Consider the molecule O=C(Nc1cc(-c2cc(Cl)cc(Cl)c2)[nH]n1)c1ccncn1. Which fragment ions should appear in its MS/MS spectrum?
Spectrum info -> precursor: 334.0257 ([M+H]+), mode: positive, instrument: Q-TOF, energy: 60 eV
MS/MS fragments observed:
weak: 148.007, 151.018, 166.041, 175.020, 219.020, 253.989
medium: 81.045, 150.010, 167.049, 175.007, 182.977, 183.972, 203.024
strong: 79.029, 237.994
Collision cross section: 179.0
